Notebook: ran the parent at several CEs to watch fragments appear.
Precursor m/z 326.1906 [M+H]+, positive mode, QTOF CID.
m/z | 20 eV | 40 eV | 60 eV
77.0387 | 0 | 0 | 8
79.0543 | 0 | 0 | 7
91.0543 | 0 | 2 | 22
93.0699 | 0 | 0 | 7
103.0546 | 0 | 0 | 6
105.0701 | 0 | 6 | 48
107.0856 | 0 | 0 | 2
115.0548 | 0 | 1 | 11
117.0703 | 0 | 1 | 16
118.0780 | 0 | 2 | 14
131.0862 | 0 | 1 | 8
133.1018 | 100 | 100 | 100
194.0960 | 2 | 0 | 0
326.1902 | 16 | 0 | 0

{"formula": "C16H27N3O2S", "name": "N-({1-[(2,4,6-trimethylphenyl)methyl]piperidin-3-yl}methyl)aminosulfonamide", "smiles": "Cc1cc(C)c(CN2CCCC(CNS(N)(=O)=O)C2)c(C)c1"}
